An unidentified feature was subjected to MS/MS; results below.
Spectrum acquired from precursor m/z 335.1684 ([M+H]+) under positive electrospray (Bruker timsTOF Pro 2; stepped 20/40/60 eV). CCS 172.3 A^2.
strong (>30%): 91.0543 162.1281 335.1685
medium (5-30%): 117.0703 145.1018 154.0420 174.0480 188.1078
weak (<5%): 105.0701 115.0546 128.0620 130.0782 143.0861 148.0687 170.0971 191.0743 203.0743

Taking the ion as [M+H]+, the neutral mass is 335.1684 - 1.0073 = 334.1611 Da.
formula_candidates=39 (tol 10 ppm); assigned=C17H20F2N4O; error=+1.8 ppm; rdbe=9
Product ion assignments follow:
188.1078 C12H14NO+, loss of C5H7F2N3
174.0480 C6H6F2N3O+, loss of C11H15N
162.1281 C11H16N+, loss of C6H5F2N3O
154.0420 C6H5FN3O+, loss of C11H16FN
148.0687 C5H8F2N3+, loss of C12H13NO
117.0703 C9H9+, loss of C8H12F2N4O
91.0543 C7H7+, loss of C10H14F2N4O; benzyl/tropylium
Compound: O=C(Nc1ccn(CC(F)F)n1)N1CCCC1Cc1ccccc1; Formula: C17H20F2N4O
